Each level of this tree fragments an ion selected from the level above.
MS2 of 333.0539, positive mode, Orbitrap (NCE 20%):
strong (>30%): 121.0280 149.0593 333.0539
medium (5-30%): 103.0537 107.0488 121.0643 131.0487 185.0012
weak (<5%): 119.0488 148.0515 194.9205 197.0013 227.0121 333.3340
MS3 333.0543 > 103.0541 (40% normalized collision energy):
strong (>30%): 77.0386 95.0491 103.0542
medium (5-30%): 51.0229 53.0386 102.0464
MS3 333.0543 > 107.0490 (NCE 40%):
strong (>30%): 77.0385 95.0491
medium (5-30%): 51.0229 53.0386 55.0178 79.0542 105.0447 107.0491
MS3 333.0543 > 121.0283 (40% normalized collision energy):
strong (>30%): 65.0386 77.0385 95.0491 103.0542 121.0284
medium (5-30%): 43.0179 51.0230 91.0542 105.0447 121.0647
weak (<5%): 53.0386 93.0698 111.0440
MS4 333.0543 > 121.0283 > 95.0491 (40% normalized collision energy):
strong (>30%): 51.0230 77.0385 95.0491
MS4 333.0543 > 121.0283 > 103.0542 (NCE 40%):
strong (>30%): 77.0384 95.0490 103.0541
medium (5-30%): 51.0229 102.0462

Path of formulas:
C15H13N2O5S+ -(C7H6N2O5S)-> C8H7+
C15H13N2O5S+ -(C8H6N2O4S)-> C7H7O+
C15H13N2O5S+ -(C8H8N2O3S)-> C7H5O2+
Question: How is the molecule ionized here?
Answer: [M+H]+
Question: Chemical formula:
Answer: C15H12N2O5S
Question: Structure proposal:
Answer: O=c1c2sccc2n(CC2COc3ccccc3O2)c(=O)n1O
